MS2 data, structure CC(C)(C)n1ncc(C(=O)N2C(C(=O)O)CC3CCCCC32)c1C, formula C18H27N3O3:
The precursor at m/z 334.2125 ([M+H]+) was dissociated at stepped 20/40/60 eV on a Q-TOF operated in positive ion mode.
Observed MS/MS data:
strong (>30%): 109.040 165.103 278.151
medium (5-30%): 124.113 170.118 334.213
Collision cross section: 180.9
